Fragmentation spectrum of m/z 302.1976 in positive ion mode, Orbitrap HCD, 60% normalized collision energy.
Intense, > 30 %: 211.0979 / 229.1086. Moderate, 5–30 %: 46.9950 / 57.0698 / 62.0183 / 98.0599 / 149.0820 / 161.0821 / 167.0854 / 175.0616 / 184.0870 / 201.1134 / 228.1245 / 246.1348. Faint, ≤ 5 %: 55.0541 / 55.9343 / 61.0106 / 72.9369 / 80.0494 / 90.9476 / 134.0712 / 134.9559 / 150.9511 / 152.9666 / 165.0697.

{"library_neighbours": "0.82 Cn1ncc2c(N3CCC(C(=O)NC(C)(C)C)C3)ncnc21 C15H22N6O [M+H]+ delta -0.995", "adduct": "[M+H]+", "formula": "C16H23N5O", "precursor_ion": "C16H24N5O+", "fragments": "229.1086 C12H13N4O+, 228.1245 C12H14N5+, 211.0979 C12H11N4+, 201.1134 C11H13N4+, 184.0870 C11H10N3+, 161.0821 C8H9N4+, 98.0599 C5H8NO+, 57.0698 C4H9+", "smiles": "Cn1c(N2CCC(C(=O)NC(C)(C)C)C2)nc2cccnc21"}
